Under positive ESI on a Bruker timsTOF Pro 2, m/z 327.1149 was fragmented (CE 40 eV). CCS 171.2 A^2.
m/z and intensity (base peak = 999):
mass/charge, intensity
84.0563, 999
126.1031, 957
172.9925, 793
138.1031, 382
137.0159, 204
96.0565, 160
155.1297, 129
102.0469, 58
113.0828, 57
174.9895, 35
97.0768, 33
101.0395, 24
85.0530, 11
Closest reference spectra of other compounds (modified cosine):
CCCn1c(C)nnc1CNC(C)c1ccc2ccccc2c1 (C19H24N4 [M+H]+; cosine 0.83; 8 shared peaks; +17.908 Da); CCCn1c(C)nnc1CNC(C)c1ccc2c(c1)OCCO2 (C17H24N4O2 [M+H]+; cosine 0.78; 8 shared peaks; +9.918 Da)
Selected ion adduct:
[M+H]+
Exact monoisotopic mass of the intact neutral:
326.1065
Candidate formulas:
C19H19O3P (+1.4 ppm), C17H20ClFO3 (-2.7 ppm), C15H20Cl2N4 (+3.4 ppm), C8H19FN8OS2 (-9.5 ppm); 65 CHNOPSFCl formulas within 10 ppm
What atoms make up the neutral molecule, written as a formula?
C15H20Cl2N4
Structure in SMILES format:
CCCn1c(C)nnc1CNC(C)c1ccc(Cl)cc1Cl
